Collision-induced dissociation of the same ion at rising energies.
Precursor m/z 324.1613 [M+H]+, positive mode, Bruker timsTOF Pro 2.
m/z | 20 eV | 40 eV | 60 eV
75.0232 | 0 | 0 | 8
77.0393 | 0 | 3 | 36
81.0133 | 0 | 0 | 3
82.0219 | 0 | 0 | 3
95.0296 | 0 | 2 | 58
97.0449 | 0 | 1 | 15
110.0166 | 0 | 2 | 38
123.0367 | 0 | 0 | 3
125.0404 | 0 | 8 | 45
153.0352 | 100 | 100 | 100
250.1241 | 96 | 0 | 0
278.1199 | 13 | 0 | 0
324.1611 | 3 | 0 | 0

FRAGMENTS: 278.1199 C15H17FNO3+; 250.1241 C14H17FNO2+; 153.0352 C8H6FO2+; 125.0404 C7H6FO+; 110.0166 C6H3FO+; 97.0449 C6H6F+; 95.0296 C6H4F+
FORMULA: C17H22FNO4
SMILES: CCOC(=O)C1(NC(=O)c2ccc(OC)c(F)c2)CCCCC1
